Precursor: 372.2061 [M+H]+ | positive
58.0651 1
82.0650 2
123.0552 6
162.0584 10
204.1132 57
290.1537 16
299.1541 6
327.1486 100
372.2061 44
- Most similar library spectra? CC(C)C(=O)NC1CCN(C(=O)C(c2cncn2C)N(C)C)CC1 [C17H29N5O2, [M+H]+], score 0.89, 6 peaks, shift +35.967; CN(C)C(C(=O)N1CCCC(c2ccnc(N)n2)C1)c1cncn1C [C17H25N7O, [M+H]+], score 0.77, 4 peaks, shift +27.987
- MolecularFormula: C16H29N5O3S
- Canonical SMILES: CCN(C1CCN(C(=O)C(c2cncn2C)N(C)C)CC1)S(C)(=O)=O
- Instrument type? Orbitrap ID-X
- Energy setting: NCE 20
